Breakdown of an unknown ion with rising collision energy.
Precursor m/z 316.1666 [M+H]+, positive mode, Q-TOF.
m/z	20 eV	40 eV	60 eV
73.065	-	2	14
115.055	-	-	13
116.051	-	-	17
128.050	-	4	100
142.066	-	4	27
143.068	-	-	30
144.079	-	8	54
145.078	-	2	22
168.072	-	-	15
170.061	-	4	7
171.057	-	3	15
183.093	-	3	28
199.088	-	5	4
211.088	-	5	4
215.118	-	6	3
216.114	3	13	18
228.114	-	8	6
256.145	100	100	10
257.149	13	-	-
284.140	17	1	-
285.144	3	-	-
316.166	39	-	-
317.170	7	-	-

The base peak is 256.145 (C15H18N3O+) when the collision energy is low and 128.050 (C9H6N+) when it is high.
1. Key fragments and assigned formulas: 284.140 C16H18N3O2+, 256.145 C15H18N3O+, 216.114 C12H14N3O+, 183.093 C12H11N2+, 171.057 C10H7N2O+, 145.078 C9H9N2+, 128.050 C9H6N+, 73.065 C4H9O+
2. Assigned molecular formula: C17H21N3O3
3. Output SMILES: CCNC(=O)c1cc(NC(=O)C(C)(C)OC)nc2ccccc12
